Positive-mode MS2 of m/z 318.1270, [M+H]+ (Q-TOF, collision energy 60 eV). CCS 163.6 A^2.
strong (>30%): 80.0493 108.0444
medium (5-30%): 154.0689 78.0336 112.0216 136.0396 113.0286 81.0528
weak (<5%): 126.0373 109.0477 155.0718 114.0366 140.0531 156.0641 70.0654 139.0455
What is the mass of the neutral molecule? 317.1198. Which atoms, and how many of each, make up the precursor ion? C16H20N3O2S+. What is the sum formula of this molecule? C16H19N3O2S. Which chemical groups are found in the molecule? amide; pyridine; piperidine; thiazole. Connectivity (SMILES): Cc1csc(C2CCCN(C(=O)Cn3ccccc3=O)C2)n1.
